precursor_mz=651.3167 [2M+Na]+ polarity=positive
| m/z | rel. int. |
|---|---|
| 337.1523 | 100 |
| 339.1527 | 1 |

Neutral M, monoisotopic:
314.1630
Which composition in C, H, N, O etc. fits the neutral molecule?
C18H22N2O3
Which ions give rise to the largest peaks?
337.1523 C18H22N2NaO3+
Instrument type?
Bruker timsTOF Pro 2
Which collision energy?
40 eV
Collision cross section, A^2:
267.9
